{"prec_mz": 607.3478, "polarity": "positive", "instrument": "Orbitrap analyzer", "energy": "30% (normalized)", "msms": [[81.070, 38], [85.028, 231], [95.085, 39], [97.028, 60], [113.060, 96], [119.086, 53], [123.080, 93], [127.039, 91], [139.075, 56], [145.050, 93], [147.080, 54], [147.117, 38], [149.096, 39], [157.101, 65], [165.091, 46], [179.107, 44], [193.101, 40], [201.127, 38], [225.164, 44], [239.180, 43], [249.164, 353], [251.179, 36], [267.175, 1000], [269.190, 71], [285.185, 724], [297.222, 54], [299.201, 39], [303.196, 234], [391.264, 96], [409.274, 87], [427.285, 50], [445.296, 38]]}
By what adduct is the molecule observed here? [M+H]+
Calc. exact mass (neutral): 606.3404
Formula, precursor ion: C33H51O10+
Major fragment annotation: 285.185 C19H25O2+, 267.175 C19H23O+, 249.164 C19H21+
What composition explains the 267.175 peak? C19H23O+
What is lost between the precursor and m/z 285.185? C14H26O8
Predicted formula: C33H50O10
Unsaturation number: 9
Can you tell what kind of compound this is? Lipids and lipid-like molecules > Steroids and steroid derivatives > Steroidal glycosides
Compound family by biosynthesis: Terpenoids; Steroids
What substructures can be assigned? alcohol; glycoside; steroid-type tetracycle
What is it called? (1beta,3beta,9xi,11alpha,14xi)-1,3,11-Trihydroxyfurosta-5,20(22),25-trien-27-yl beta-D-glucopyranoside
Assigned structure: C=C(CCC1=C(C)C2C(CC3C4CC=C5CC(O)CC(O)C5(C)C4C(O)CC32C)O1)COC1OC(CO)C(O)C(O)C1O
